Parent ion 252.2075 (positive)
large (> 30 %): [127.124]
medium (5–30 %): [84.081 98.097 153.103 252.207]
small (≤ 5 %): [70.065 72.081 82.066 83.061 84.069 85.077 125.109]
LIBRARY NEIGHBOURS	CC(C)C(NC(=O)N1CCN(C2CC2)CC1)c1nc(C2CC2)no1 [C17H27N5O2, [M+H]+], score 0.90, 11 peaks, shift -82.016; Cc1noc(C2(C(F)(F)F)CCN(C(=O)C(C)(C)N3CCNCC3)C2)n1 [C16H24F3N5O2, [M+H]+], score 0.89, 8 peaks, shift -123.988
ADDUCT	[M+H]+
FORMULA	C14H25N3O
FRAGMENTS	153.103 C8H13N2O+; 127.124 C7H15N2+; 98.097 C6H12N+; 84.081 C5H10N+; 84.069 C4H8N2+
GROUPS	tertiary amine, urea, piperazine
SMILES	CCC1(CNC(=O)N2CCN(C3CC3)CC2)CC1
INSTRUMENT	Bruker timsTOF Pro 2
COLLISION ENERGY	20/40/60 eV combined
CCS	161.9
